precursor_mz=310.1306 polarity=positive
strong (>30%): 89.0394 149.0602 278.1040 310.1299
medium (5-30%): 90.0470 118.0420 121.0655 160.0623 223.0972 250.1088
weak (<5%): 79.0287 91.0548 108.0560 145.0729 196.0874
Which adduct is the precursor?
[M+H]+
Anyone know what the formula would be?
C16H15N5O2
Structure, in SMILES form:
COCc1ccc(C(=O)Nc2cnn(-c3ncccn3)c2)cc1
Instrument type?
Bruker timsTOF Pro 2
Collision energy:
stepped 20/40/60 eV
Collision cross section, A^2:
267.9
